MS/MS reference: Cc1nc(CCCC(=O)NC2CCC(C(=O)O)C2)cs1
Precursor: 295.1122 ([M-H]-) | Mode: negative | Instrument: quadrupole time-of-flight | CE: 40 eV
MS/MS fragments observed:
- below 5%: 70.9963	99.0276	110.0610 [C6H8NO-]	138.0931 [C8H12NO-]	295.1112 [C14H19N2O3S-]
- 5-30%: 126.0929 [C7H12NO-]	140.0543 [C7H10NS-]
- above 30% of base peak: 128.0719 [C6H10NO2-]
